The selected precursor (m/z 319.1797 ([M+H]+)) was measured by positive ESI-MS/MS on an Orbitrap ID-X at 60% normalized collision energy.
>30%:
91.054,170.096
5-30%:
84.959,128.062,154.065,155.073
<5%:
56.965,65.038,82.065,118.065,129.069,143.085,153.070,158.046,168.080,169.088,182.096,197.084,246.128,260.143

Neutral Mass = 318.1732
Precursor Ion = C21H23N2O+
Fragments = 170.096 C12H12N+, 168.080 C12H10N+, 155.073 C11H9N+, 154.065 C11H8N+, 118.065 C8H8N+, 91.054 C7H7+
Diagnostic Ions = 91.054 = benzyl/tropylium
Formula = C21H22N2O
Rdbe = 12
Groups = amide; benzene ring
Smiles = Cc1ccc(-n2cccc2CC(=O)N(C)Cc2ccccc2)cc1
